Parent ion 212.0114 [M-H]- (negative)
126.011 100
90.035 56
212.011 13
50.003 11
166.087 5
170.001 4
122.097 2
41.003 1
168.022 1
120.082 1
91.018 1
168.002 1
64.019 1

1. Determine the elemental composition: C9H8ClNO3
2. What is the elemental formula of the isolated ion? C9H7ClNO3-
3. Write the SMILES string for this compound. CC(=O)Nc1c(Cl)cccc1C(=O)O
4. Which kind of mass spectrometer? Orbitrap ID-X, MSn scans merged into one pseudo-MS2
5. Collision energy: merged NCE 15/20/40/60
